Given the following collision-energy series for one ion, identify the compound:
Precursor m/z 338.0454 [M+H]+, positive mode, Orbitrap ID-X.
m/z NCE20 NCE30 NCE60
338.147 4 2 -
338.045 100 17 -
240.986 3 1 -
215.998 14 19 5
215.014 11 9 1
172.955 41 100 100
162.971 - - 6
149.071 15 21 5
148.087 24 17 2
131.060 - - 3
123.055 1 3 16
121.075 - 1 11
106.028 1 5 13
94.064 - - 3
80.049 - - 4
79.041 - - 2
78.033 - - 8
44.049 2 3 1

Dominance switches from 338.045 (C15H14Cl2N3O2+) to 172.955 (C7H3Cl2O+) across the collision energy range.
formula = C15H13Cl2N3O2
smiles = O=C(NCCNC(=O)c1ccc(Cl)c(Cl)c1)c1ccncc1
